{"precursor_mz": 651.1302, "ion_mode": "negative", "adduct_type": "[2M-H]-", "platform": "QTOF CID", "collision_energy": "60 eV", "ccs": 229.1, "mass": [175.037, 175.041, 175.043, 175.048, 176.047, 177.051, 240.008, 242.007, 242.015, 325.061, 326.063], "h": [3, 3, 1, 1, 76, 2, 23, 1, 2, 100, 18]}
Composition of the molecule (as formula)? C12H14N4O5S. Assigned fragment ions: 325.061 C12H13N4O5S-, 176.047 C8H6N3O2-. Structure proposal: Cn1c(=O)[nH]c(=O)c2cc(S(=O)(=O)N3CC(C)(O)C3)cnc21. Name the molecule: 6-[(3-hydroxy-3-methylazetidin-1-yl)sulfonyl]-1-methyl-1H,2H,3H,4H-pyrido[2,3-d]pyrimidine-2,4-dione.
